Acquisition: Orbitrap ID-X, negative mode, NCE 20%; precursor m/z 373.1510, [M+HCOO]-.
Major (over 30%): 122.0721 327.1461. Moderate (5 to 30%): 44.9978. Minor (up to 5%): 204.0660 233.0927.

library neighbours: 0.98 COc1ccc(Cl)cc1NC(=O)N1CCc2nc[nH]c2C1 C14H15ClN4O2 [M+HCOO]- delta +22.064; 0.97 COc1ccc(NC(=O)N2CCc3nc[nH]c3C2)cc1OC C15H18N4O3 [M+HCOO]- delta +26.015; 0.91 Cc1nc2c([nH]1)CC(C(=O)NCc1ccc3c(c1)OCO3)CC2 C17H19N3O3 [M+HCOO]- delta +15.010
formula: C17H20N4O3
precursor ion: C18H21N4O5-
smiles: CCOC(=O)Cc1ccc(NC(=O)N2CCc3nc[nH]c3C2)cc1
name: ETHYL 2-[4-({1H,4H,5H,6H,7H-IMIDAZO[4,5-C]PYRIDINE-5-CARBONYL}AMINO)PHENYL]ACETATE
